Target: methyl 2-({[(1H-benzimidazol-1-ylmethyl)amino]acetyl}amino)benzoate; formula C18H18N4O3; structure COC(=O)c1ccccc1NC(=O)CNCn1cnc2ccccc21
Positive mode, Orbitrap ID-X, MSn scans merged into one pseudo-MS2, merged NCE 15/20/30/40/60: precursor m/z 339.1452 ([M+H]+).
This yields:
+++ (> 30 %): [131.060 [C8H7N2+] / 160.087 [C9H10N3+] / 188.082 [C10H10N3O+] / 339.145 [C18H19N4O3+]]
++ (5–30 %): [51.023 / 77.038 [C6H5+] / 95.049 [C6H7O+] / 104.049 [C7H6N+] / 119.060 [C7H7N2+] / 132.044 [C8H6NO+]]
+ (≤ 5 %): [105.045 / 120.044 [C7H6NO+]]
